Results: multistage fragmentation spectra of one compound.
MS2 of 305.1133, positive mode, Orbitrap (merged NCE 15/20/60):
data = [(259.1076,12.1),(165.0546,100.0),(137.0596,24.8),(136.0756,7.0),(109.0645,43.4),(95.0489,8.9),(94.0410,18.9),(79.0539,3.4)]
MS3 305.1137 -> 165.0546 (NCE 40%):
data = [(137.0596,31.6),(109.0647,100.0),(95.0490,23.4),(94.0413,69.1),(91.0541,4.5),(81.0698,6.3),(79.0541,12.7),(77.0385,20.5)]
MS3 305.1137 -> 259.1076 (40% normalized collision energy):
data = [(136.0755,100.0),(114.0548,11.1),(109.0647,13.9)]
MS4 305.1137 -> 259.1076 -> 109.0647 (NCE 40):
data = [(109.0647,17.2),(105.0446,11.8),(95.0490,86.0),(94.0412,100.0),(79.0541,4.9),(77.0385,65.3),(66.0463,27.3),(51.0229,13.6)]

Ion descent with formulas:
C15H17N2O5+ -(C6H8N2O2)-> C9H9O3+
C15H17N2O5+ -(CH2O2)-> C14H15N2O3+ -(C7H6N2O2)-> C7H9O+
Ion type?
[M+H]+
Formula:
C15H16N2O5
Proposed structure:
COc1ccc(C(NC(=O)Cc2cc(C)on2)C(=O)O)cc1
